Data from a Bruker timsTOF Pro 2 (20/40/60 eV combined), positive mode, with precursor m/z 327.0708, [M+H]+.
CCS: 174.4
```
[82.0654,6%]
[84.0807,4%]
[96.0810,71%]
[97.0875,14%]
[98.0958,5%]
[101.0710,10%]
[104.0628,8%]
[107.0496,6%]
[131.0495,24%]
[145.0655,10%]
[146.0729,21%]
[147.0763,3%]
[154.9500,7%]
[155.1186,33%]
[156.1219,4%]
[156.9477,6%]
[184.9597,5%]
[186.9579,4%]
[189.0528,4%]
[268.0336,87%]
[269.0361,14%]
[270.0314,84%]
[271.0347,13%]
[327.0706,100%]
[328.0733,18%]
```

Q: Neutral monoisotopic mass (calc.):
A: 326.0630
Q: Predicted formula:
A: C14H19BrN2O2
Q: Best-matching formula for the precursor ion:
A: C14H20BrN2O2+
Q: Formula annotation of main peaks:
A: 268.0336 C12H15BrNO+; 155.1186 C8H15N2O+; 146.0729 C10H10O+; 131.0495 C9H7O+; 96.0810 C6H10N+
Q: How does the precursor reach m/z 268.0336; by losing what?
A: C2H5NO
Q: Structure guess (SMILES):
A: CNC(=O)CN1CCC(Oc2cccc(Br)c2)CC1
